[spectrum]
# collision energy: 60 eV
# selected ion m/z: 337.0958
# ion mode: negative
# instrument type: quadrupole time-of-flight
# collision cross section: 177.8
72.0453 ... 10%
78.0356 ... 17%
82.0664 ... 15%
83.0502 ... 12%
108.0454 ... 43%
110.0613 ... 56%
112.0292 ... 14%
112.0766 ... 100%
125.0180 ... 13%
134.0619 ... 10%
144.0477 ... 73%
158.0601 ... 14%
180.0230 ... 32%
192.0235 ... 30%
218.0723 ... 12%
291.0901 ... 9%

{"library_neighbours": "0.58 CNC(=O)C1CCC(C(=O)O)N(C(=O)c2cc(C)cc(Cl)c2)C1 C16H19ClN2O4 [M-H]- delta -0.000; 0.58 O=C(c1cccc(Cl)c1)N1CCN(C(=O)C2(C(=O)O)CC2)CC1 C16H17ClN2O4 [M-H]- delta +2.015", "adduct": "[M-H]-", "formula": "C16H19ClN2O4", "smiles": "CNC(=O)C1CCC(C(=O)O)N(C(=O)c2cccc(Cl)c2C)C1", "name": "(2S,5S)-1-(3-chloro-2-methylbenzoyl)-5-(methylcarbamoyl)piperidine-2-carboxylic acid"}
